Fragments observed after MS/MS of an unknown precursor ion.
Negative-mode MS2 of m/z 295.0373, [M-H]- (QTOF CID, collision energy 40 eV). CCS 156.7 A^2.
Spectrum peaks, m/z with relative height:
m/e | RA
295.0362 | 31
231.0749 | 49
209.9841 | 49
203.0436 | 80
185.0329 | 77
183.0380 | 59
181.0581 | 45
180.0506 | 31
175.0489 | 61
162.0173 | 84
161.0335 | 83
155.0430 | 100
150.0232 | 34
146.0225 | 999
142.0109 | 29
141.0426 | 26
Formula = C10H11F3N2O3S
Smiles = N(C1CCOC1)S(=O)(=O)c1ccc(C(F)(F)F)nc1
Name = N-(oxolan-3-yl)-6-(trifluoromethyl)pyridine-3-sulfonamide
